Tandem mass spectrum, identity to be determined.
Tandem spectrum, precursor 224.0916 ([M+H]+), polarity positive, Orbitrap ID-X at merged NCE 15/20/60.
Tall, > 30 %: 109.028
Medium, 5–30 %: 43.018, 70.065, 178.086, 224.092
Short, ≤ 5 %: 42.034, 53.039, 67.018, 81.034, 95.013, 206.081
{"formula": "C11H13NO4", "smiles": "Cc1occc1C(=O)NC1(C(=O)O)CCC1"}
